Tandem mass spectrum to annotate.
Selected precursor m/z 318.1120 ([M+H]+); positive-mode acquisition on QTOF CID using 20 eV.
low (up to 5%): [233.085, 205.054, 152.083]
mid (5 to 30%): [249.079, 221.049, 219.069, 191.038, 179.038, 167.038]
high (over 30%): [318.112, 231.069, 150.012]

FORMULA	C15H16ClN5O
SMILES	N#Cc1cc(Cl)ccc1CN1CCC(O)(Cn2ccnn2)C1
NAME	5-chloro-2-({3-hydroxy-3-[(1H-1,2,3-triazol-1-yl)methyl]pyrrolidin-1-yl}methyl)benzonitrile
